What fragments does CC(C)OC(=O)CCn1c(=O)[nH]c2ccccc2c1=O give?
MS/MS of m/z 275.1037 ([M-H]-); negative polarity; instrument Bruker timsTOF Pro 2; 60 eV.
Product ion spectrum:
- +++ above 30% of base peak: 161.035 [C8H5N2O2-]
- ++ 5-30%: 115.029 [C7H3N2-] 117.044 [C7H5N2-] 118.028
- + below 5%: 71.013 [C3H3O2-] 74.004 145.038
